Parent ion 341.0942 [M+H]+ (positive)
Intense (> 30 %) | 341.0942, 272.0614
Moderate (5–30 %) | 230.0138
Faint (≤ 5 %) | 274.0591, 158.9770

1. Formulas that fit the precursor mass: C11H19ClFN4O3P (+0.6 ppm), C15H18Cl2N4O (+3.4 ppm), C8H12ClF3N10 (-5.2 ppm), C13H22ClFN2OS2 (+6.8 ppm); 101 CHNOPSFCl formulas within 10 ppm
2. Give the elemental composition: C15H18Cl2N4O
3. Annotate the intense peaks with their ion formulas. 272.0614 C13H16Cl2NO+; 230.0138 C10H10Cl2NO+; 158.9770 C7H5Cl2+
4. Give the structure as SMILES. CC(C)N(Cc1ccc(Cl)c(Cl)c1)C(=O)CCn1cncn1
5. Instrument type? Bruker timsTOF Pro 2
6. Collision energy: 20 eV
7. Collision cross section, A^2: 169.6
